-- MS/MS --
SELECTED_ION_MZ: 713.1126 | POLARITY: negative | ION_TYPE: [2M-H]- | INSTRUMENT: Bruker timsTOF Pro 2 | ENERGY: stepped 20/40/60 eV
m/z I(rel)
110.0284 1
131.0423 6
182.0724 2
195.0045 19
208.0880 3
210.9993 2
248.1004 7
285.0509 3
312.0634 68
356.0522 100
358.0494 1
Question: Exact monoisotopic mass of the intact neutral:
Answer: 357.0595
Question: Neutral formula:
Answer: C14H13F2N3O4S
Question: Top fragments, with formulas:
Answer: 356.0522 C14H12F2N3O4S-, 195.0045 C5H5F2N2O2S-, 131.0423 C5H5F2N2-
Question: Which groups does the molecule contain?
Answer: carboxylic acid; aniline nitrogen; sulfonamide; benzene ring; pyrazole
Question: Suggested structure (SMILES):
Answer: O=C(O)c1cccc2c1N(S(=O)(=O)c1cnn(CC(F)F)c1)CC2
Question: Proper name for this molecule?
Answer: 1-{[1-(2,2-difluoroethyl)-1H-pyrazol-4-yl]sulfonyl}-2,3-dihydro-1H-indole-7-carboxylic acid
